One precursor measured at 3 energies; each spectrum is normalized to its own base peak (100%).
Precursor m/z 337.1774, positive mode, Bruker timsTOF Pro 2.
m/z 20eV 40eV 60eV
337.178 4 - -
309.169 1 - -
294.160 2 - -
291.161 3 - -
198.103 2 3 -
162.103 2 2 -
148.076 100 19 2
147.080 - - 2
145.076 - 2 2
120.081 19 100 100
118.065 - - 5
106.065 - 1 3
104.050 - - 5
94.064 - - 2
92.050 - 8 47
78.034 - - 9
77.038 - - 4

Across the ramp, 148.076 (C9H10NO+) is the base peak at the low end and 120.081 (C8H10N+) at the high end.
{"adduct": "[M+H]+", "formula": "C18H20N6O", "smiles": "Cc1ccc(NC(=O)CCCc2ccccn2)cc1-n1nnnc1C"}
